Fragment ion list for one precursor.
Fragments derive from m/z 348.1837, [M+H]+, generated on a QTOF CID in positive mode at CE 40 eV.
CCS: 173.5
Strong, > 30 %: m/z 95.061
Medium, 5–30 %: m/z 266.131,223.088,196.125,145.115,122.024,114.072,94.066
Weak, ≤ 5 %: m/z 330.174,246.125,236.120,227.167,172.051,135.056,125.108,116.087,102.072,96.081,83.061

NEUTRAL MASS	347.1758
PRECURSOR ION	C17H23FN5O2+
FORMULA	C17H22FN5O2
GROUPS	amide, phenol, tertiary amine, pyridine, pyrrolidine, imidazole
SMILES	CN(CC1CC(F)CN1Cc1nccn1C)C(=O)c1cccnc1O
